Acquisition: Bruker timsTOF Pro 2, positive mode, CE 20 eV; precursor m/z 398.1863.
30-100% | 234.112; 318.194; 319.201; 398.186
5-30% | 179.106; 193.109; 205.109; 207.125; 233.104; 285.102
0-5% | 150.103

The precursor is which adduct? [M+H]+. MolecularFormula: C17H27N5O4S. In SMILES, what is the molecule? Cn1nccc1N1CCCC(N(CC(=O)NCC2CCC2)S(C)(=O)=O)C1=O. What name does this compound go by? N-(cyclobutylmethyl)-2-{N-[1-(1-methyl-1H-pyrazol-5-yl)-2-oxopiperidin-3-yl]methanesulfonamido}acetamide.
